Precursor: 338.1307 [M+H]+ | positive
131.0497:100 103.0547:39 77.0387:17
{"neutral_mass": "337.1227", "candidate_formulas": "C19H16FN3O2 (+2.3 ppm), C9H14F3N9O2 (+3.5 ppm), C12H13F2N9O (+6.9 ppm), C16H20FN3O2S (-7.7 ppm), C9H20FN9S2 (-9.8 ppm); 63 CHNOPSFCl formulas within 10 ppm", "formula": "C19H16FN3O2", "smiles": "c1(F)cccc(-c2noc(C(C)NC(=O)c3ccc(C=C)cc3)n2)c1", "name": "4-ethenyl-N-{1-[3-(3-fluorophenyl)-1,2,4-oxadiazol-5-yl]ethyl}benzamide", "instrument": "Bruker timsTOF Pro 2", "collision_energy": "20/40/60 eV combined", "ccs": "182.3"}
